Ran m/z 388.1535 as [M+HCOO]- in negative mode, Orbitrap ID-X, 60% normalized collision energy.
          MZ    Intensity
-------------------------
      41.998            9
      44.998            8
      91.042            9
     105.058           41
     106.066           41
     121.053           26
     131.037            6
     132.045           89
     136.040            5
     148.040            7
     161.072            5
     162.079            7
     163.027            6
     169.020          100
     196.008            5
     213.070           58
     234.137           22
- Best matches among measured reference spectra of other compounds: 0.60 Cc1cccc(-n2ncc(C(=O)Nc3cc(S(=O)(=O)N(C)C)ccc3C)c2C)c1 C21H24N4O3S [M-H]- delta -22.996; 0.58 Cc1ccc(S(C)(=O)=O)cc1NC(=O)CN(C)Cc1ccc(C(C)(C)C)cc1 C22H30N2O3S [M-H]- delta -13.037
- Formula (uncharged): C15H25N3O4S
- Calculated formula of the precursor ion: C16H26N3O6S-
- Which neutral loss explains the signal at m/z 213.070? C7H13NO4
- Structural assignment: COCCCN(C)C(=O)Nc1ccc(S(=O)(=O)N(C)C)c(C)c1
